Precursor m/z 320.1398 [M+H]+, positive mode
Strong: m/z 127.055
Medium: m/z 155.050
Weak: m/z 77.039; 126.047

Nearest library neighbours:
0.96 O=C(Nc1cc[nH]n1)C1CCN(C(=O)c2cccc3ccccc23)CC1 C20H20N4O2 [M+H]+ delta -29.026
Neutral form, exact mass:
319.1321
Which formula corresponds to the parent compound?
C19H17N3O2
Identify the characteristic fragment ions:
77.039 = phenyl
Translate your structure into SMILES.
N#Cc1nc(-c2cccc3ccccc23)oc1NCC1CCCO1
Which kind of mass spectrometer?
Bruker timsTOF Pro 2
Collision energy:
60 eV
Collision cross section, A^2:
181.5
